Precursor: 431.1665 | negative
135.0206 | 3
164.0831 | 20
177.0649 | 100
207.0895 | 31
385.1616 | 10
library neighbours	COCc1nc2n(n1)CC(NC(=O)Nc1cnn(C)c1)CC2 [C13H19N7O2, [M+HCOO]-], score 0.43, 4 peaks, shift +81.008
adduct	[M+HCOO]-
neutral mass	386.1678
candidate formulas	C16H21F3N6O2 (+1.3 ppm), C11H22ClF3N10 (+3.5 ppm), C15H25F3N2O6 (+4.7 ppm), C13H25F3N6O2S (-7.5 ppm), C15H23FN6O5 (-8.0 ppm); 99 CHNOPSFCl formulas within 10 ppm
formula	C16H21F3N6O2
fragments	385.1616 C16H20F3N6O2-, 177.0649 C7H8F3N2-, 164.0831 C8H10N3O-
groups	amide; methoxy; pyrazole; trifluoromethyl
smiles	COCc1nc2n(n1)CC(NC(=O)c1cnn(C(C)C)c1C(F)(F)F)CC2
instrument	Bruker timsTOF Pro 2
collision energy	40 eV
ccs	206.0
